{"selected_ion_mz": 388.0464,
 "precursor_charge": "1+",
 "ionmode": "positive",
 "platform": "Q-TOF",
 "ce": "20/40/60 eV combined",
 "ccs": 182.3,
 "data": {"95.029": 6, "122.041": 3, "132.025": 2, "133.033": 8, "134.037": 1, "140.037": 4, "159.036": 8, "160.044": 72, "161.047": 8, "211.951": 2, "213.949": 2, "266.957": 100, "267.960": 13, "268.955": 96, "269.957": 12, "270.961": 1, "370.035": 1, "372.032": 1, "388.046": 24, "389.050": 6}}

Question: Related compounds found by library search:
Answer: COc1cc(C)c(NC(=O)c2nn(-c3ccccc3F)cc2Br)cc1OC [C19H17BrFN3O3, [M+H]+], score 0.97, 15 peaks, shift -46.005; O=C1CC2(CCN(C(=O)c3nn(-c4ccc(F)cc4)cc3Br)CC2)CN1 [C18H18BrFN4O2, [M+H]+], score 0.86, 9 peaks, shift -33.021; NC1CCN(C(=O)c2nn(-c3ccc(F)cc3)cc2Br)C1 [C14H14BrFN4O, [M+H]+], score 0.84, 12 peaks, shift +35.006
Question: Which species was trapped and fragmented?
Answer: [M+H]+
Question: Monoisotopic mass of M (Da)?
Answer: 387.0383
Question: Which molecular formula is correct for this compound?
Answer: C18H15BrFN3O
Question: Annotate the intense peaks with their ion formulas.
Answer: 266.957 C10H5BrFN2O+; 160.044 C9H5FN2+; 159.036 C9H4FN2+
Question: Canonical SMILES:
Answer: Cc1ccc(NC(=O)c2nn(-c3ccccc3F)cc2Br)c(C)c1
